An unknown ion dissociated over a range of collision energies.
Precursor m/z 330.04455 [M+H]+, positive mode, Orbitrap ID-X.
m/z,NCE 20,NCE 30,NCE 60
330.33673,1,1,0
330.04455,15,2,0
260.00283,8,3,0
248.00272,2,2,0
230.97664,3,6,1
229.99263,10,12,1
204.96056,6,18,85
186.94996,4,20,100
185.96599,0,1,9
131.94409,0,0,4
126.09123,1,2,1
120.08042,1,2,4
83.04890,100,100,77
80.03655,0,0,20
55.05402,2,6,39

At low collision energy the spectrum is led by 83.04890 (C5H7O+); at high energy, 186.94996 (C5H4BrN2O+) takes over.
Exercise: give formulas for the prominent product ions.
229.99263 C7H9BrN3O+; 186.94996 C5H4BrN2O+; 83.04890 C5H7O+; 80.03655 C4H4N2+; 55.05402 C4H7+
Which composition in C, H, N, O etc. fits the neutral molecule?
C12H16BrN3O3
Identify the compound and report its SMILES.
c1c(Br)c(C(=O)N2CCOC3(CCOC3)C2)nn1C
